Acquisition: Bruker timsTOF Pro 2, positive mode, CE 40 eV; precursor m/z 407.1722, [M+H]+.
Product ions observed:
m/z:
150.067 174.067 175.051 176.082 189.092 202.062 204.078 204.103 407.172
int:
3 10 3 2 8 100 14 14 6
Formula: C22H22N4O4
Fragments: 204.103 C12H14NO2+, 204.078 C10H10N3O2+, 202.062 C10H8N3O2+, 189.092 C12H13O2+, 175.051 C9H7N2O2+, 174.067 C9H8N3O+
Groups: amide; benzene ring; pyridine; pyrrolidine; pyrazole
Smiles: N1(C(=O)c2ccc(=O)n(-c3cnn(C)c3)c2)CCCC1c1cccc2c1OCCO2
